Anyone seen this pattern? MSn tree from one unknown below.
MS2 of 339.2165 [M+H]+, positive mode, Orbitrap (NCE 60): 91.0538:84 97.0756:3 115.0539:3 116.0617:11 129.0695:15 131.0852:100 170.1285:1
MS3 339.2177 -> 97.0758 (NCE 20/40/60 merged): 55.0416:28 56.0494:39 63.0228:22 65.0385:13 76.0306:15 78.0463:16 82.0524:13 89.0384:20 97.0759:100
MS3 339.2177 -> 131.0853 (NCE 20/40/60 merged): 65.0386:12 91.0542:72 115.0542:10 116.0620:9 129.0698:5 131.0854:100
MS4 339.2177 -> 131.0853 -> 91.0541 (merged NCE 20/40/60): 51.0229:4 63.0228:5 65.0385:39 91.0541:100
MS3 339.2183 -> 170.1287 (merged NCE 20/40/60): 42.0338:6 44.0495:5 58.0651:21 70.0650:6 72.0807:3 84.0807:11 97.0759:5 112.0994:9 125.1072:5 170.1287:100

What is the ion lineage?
C20H27N4O+ -(C15H18N2O)-> C5H9N2+
C20H27N4O+ -(C10H16N4O)-> C10H11+ -(C3H4)-> C7H7+
{"formula": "C20H26N4O", "smiles": "CC(=Cc1ccccc1)CN1CCN(C)C(c2nc(C3CC3)no2)C1"}
